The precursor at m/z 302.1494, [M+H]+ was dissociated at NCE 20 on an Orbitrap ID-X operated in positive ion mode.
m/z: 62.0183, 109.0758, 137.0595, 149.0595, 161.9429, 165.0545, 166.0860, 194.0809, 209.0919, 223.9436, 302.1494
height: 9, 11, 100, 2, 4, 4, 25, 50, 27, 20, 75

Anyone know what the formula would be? C16H19N3O3. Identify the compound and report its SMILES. COc1cccc(CNCc2cccnc2)c1OCC(N)=O.
